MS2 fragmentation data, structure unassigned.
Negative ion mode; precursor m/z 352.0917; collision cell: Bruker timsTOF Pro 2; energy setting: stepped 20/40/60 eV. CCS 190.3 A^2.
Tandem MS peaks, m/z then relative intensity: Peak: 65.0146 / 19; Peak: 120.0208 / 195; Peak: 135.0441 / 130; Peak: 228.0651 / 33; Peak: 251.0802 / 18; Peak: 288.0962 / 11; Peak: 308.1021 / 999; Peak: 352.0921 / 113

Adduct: [M-H]-
Neutral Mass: 353.0987
Precursor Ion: C16H13F3N3O3-
Fragments: 308.1021 C15H13F3N3O-, 228.0651 C11H9F3NO-, 120.0208 C5H2N3O-
Neutral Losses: CO2 (carbon dioxide) to 308.1021
Formula: C16H14F3N3O3
Rdbe: 10
Groups: carboxylic acid; amide; benzene ring; trifluoromethyl
Smiles: CN(C(=O)c1cnc(C(=O)O)cn1)C(C)c1cccc(C(F)(F)F)c1
Name: 5-[methyl({1-[3-(trifluoromethyl)phenyl]ethyl})carbamoyl]pyrazine-2-carboxylic acid
